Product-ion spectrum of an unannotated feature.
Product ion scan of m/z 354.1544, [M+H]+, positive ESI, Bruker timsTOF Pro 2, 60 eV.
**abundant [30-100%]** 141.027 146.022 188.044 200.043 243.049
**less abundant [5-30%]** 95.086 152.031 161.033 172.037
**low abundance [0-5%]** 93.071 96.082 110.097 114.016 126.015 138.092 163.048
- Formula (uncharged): C16H18F3N5O
- Groups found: urea, pyridine, piperidine, trifluoromethyl
- Please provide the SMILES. O=C(NCc1nnc2ccc(C(F)(F)F)cn12)N1CCCC2(CC2)C1
- Give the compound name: N-{[6-(trifluoromethyl)-[1,2,4]triazolo[4,3-a]pyridin-3-yl]methyl}-5-azaspiro[2.5]octane-5-carboxamide
